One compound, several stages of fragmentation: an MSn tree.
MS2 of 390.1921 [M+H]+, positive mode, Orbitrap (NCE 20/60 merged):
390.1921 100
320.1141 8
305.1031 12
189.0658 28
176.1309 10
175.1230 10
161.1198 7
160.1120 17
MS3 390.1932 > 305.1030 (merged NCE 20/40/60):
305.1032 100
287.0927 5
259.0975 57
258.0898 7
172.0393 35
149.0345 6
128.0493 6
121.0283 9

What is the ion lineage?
C22H24N5O2+ -(C5H11N)-> C17H13N4O2+
- Based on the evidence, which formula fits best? C22H23N5O2
- Which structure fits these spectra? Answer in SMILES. C(=O)(O)c1cccc(Nc2ccnc(Nc3ccc(N4CCCCC4)cc3)n2)c1
